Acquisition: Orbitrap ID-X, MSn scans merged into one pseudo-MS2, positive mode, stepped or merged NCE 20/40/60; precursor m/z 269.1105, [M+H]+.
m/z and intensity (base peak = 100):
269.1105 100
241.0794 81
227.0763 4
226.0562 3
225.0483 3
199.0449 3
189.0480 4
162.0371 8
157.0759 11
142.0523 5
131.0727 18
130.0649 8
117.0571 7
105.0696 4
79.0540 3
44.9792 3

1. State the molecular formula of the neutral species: C16H16N2S
2. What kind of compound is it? Azoles / Imidazoles
3. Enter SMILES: Cc1ccc(-c2cn3c4c(sc3n2)CCCC4)cc1
4. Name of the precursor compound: Pifithrin-Beta
